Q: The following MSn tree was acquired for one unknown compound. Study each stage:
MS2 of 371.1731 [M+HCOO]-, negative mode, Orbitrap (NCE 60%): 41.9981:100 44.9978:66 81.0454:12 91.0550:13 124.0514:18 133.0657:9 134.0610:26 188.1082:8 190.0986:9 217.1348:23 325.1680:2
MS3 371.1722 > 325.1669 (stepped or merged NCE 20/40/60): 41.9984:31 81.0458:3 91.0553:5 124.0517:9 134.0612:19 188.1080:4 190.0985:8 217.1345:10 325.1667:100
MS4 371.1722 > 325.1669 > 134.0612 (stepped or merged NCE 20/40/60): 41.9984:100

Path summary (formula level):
C19H23N4O4- -(CH2O2)-> C18H21N4O2- -(C10H13N3O)-> C8H8NO-
Based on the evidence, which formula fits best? C18H22N4O2
Putative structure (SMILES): c1(C(=O)N2CCC(NC(=O)c3ccccc3C)CC2)cc(C)[nH]n1
